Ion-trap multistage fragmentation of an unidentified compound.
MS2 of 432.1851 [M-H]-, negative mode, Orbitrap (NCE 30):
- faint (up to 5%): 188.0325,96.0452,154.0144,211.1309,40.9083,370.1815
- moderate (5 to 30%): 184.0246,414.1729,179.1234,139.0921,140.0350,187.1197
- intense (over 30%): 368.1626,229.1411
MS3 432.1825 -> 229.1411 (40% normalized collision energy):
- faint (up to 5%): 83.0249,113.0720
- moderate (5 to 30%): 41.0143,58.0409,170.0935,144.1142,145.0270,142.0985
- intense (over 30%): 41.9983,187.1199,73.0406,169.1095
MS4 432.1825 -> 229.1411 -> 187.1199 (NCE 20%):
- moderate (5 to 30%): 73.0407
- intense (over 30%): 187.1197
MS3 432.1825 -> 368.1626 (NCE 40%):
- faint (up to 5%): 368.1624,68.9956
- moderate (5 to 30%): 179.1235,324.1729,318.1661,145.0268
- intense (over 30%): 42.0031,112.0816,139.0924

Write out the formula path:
C15H26N7O8- -(C7H9NO6)-> C8H17N6O2- -(CH2N2)-> C7H15N4O2-
1. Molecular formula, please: C15H27N7O8
2. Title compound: Arg-gly-asp-ser
3. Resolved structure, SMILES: NC(N)=NCCCC(N)C(=O)NCC(=O)NC(CC(=O)O)C(=O)NC(CO)C(=O)O
